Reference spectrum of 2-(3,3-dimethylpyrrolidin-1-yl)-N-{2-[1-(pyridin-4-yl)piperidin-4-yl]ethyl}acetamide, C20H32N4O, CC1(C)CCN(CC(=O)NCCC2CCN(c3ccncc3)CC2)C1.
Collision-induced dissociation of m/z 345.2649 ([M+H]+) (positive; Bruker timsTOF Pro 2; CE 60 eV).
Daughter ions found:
* 234.1600,0.09 = C13H20N3O+
* 232.1447,0.17 = C13H18N3O+
* 218.1658,0.04 = C13H20N3+
* 216.1498,0.06 = C13H18N3+
* 189.1374,0.08 = C12H17N2+
* 175.1235,0.09 = C11H15N2+
* 161.1080,0.10 = C10H13N2+
* 147.0921,0.05 = C9H11N2+
* 133.0782,0.02 = C8H9N2+
* 121.0768,0.03 = C7H9N2+
* 120.0693,0.06 = C7H8N2+
* 112.1130,1.00 = C7H14N+
* 107.0611,0.15 = C6H7N2+
* 83.0856,0.07 = C6H11+
* 80.0500,0.02 = C5H6N+
* 79.0419,0.06 = C5H5N+
* 70.0658,0.09 = C4H8N+
Collision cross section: 195.3
